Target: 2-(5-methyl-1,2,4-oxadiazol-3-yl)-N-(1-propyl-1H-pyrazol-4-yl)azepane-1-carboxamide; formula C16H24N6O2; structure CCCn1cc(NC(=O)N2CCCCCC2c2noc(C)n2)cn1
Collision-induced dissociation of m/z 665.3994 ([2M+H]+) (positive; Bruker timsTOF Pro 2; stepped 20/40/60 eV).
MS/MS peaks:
# > 30 %
98.097	208.108	333.204
# 5–30 %
152.082	166.098	182.130
CCS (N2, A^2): 271.7
